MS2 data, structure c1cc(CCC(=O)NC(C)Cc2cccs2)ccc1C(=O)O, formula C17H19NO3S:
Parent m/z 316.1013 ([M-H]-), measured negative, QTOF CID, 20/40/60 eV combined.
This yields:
strong (>30%): 316.101
medium (5-30%): 96.003 97.011 148.077 174.093 272.111
weak (<5%): 218.079
CCS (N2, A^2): 191.8
